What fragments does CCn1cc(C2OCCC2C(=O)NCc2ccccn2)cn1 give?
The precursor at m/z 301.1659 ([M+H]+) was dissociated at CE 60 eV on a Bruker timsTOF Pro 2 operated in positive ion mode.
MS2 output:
intense, >30%: [92.0498 [C6H6N+]]
moderate, 5-30%: [65.0394 97.0287 [C5H5O2+] 109.0774 [C6H9N2+]]
faint, <5%: [69.0342 [C4H5O+] 81.0437 [C4H5N2+] 94.0649 [C6H8N+] 119.0613 [C7H7N2+]]
